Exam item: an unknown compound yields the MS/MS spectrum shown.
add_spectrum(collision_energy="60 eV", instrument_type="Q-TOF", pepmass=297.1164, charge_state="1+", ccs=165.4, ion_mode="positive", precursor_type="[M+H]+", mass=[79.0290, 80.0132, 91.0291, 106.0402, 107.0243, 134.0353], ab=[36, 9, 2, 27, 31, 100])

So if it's [M+H]+, the molecule itself is 297.1164 - 1.0073 = 296.1091 Da.
Elemental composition C13H14F2N4O2 (+2.2 ppm, RDBE 8), picked from 32 formulas within 10 ppm.
Annotated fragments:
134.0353 C6H4N3O+, loss of C7H11F2NO
106.0402 C5H4N3+, loss of C8H11F2NO2
Fragment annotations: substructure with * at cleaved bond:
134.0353 *c1ccc2[nH]c(=O)[nH]c2n1
Conclusion: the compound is O=C(c1ccc2[nH]c(=O)[nH]c2n1)N1CCC(C(F)F)CC1, formula C13H14F2N4O2.
